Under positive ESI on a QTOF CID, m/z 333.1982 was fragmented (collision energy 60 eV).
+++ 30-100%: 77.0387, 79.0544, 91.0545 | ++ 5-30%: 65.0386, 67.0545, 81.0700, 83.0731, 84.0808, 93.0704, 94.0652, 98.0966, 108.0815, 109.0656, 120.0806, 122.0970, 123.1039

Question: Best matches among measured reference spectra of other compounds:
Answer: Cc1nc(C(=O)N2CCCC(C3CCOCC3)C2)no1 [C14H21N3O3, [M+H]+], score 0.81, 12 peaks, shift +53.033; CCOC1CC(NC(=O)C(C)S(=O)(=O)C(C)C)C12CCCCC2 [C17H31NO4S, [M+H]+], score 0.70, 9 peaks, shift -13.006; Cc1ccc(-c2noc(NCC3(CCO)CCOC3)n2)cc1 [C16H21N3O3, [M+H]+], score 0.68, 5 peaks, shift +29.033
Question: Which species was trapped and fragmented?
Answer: [M+H]+
Question: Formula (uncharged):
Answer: C19H25FN2O2
Question: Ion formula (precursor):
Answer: C19H26FN2O2+
Question: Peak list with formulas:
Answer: 91.0545 C7H7+, 79.0544 C6H7+, 77.0387 C6H5+
Question: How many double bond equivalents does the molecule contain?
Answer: 8
Question: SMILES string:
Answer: NC(=O)C(CNC1C2CCOC2C12CCC2)Cc1ccc(F)cc1
